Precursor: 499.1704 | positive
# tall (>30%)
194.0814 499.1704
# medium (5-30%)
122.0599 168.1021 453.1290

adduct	[M+H]+
formula	C24H21F3N6O3
precursor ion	C24H22F3N6O3+
fragments	453.1290 C22H16F3N6O2+; 194.0814 C10H12NO3+; 168.1021 C9H14NO2+; 122.0599 C7H8NO+
neutral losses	C2H6O (ethanol) to 453.1290
rdbe	16
smiles	N(C(=O)c1ccc(=O)n(CCOCC)c1)c1ccc(-n2nc(-c3cccnc3)cc2C(F)(F)F)cn1
instrument	Orbitrap ID-X
collision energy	NCE 20
